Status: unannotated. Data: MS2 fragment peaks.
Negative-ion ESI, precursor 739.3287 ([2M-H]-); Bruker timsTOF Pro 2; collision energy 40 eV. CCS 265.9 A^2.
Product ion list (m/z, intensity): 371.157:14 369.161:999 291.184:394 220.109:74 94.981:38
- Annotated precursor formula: C32H51N8O8S2-
- Annotate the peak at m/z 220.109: C11H14N3O2-
- What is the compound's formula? C16H26N4O4S
- What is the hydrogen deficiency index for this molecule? 6
- Functional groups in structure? amide, sulfonamide, piperazine, pyrazole
- Compound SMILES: CC1Cc2c(C(=O)N3CCN(S(C)(=O)=O)CC3(C)C)n[nH]c2C(C)O1
